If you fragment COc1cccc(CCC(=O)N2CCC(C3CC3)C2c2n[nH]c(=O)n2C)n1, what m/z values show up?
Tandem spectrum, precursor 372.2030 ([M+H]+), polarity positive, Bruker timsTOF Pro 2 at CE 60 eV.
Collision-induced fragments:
below 5%: 108.045 [C6H6NO+]. 5-30%: 77.039 [C6H5+] 78.035 [C5H4N+] 93.058 [C6H7N+] 121.053 [C5H5N4+] 122.060 [C7H8NO+] 164.071 [C9H10NO2+]. above 30% of base peak: 104.050 [C7H6N+] 136.076 [C8H10NO+].
